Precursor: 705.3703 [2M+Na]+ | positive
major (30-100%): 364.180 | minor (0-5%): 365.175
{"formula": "C20H24FN3O", "instrument": "Bruker timsTOF Pro 2", "collision_energy": "20 eV", "ccs": "267.4"}
